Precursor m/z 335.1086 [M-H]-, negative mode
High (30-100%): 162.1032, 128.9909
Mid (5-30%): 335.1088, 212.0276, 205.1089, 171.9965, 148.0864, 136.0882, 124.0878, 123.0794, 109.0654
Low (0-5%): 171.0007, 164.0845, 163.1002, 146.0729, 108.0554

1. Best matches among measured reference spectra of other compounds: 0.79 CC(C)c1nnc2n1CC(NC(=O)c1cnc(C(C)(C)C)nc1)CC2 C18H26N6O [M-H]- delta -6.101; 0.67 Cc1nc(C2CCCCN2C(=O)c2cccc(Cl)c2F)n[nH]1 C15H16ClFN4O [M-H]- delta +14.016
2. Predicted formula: C16H18ClFN4O
3. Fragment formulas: 205.1089 C10H13N4O-; 171.9965 C7H4ClFNO-; 162.1032 C9H12N3-; 128.9909 C6H3ClF-; 124.0878 C6H10N3-
4. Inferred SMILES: CC(C)c1nc2n(n1)CC(NC(=O)c1cc(F)cc(Cl)c1)CC2
5. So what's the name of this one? 3-chloro-5-fluoro-N-[2-(propan-2-yl)-5H,6H,7H,8H-[1,2,4]triazolo[1,5-a]pyridin-6-yl]benzamide
6. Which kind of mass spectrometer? Bruker timsTOF Pro 2
7. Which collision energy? 40 eV
8. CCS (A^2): 185.7
